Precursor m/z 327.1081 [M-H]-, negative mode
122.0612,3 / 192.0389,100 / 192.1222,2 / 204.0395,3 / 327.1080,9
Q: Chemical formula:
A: C14H15F3N4O2
Q: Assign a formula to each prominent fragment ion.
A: 204.0395 C7H5F3N3O-; 192.0389 C6H5F3N3O-
Q: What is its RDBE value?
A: 8
Q: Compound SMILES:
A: Cc1cc(C)c(CNC(=O)Cn2ccc(C(F)(F)F)n2)c(=O)[nH]1
Q: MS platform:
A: Bruker timsTOF Pro 2
Q: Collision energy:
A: 20 eV
Q: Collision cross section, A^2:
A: 176.0
